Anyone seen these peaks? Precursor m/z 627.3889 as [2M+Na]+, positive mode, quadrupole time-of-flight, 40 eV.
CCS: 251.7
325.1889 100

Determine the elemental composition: C18H26N2O2. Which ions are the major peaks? 325.1889 C18H26N2NaO2+.
